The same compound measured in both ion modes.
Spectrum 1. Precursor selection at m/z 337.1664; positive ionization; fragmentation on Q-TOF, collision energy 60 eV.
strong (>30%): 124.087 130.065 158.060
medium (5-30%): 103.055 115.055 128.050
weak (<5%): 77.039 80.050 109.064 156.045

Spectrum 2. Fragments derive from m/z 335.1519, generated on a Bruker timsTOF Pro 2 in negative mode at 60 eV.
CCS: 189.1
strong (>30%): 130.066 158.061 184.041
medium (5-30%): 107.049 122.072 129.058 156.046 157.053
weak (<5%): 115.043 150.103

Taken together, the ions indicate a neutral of 336.1591 from 337.1664 as [M+H]+, 336.1592 from 335.1519 as [M-H]-.
Formula	C19H20N4O2
Fragments	from the [M-H]- precursor, 184.041 C11H6NO2-, 158.061 C10H8NO-, 156.046 C10H6NO-, 130.066 C9H8N-, 122.072 C6H8N3-
Smiles	Cn1nc(C2CCC2)cc1NC(=O)Cc1cc2ccccc2[nH]c1=O
